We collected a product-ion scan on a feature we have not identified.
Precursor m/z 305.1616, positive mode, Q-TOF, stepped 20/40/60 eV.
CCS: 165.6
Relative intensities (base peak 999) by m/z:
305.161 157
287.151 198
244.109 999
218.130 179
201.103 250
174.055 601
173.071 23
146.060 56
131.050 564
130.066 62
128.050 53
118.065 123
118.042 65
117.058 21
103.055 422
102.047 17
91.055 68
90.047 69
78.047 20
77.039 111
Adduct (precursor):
[M+H]+
Give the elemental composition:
C15H20N4O3
Structure, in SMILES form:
CCc1noc(-c2ccc(CCNC(=O)NCCO)cc2)n1
Molecule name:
1-{2-[4-(3-ethyl-1,2,4-oxadiazol-5-yl)phenyl]ethyl}-3-(2-hydroxyethyl)urea
